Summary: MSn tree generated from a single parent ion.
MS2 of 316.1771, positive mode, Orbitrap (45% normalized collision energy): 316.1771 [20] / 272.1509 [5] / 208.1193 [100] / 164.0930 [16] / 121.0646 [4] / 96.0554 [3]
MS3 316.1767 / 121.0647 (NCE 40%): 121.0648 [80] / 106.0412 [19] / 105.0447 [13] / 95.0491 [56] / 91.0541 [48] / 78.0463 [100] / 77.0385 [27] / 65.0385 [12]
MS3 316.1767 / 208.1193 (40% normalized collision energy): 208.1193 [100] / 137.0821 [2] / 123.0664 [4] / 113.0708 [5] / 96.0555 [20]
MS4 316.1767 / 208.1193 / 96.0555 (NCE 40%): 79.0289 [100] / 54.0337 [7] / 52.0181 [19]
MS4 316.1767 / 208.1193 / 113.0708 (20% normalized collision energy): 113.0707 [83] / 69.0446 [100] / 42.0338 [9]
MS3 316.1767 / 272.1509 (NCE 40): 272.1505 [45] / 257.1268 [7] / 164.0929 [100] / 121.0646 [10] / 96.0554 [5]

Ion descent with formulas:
C16H22N5O2+, minus C8H13N5O gives C8H9O+
C16H22N5O2+, minus C7H8O gives C9H14N5O+
C16H22N5O2+, minus C2H4O gives C14H18N5O+
Question: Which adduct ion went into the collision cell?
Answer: [M+H]+
Question: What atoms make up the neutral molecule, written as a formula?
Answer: C16H21N5O2
Question: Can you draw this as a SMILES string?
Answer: COc1ccc(Cc2c(N)nc(N3CCOCC3)nc2N)cc1
